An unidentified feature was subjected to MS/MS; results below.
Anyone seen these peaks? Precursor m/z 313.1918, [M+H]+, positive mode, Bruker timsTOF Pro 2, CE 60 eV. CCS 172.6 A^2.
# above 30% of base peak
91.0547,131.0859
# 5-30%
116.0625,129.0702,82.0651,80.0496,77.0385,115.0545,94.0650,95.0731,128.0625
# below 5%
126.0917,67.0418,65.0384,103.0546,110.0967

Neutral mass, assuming [M+H]+: 313.1918 - 1.0073 = 312.1845 Da.
Formula: C19H24N2O2, +2.4 ppm, RDBE 9 (one of 26 candidates at 10 ppm).
Going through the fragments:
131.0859 C10H11+, loss of C9H14N2O2
129.0702 C10H9+, loss of C9H16N2O2
116.0625 C9H8+, loss of C10H17N2O2
91.0547 C7H7+, loss of C12H18N2O2; benzyl/tropylium
82.0651 C5H8N+, loss of C14H17NO2
80.0496 C5H6N+, loss of C14H19NO2
77.0385 C6H5+, loss of C13H20N2O2; phenyl
Fragment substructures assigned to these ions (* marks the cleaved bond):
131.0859 *C1CCc2ccccc2C1
129.0702 *C1CCc2ccccc2C1
116.0625 *CCc1ccccc1C*
77.0385 *c1ccccc1*
Spectrum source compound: CCc1noc(CC)c1CNC(=O)C1CCc2ccccc2C1, C19H24N2O2.
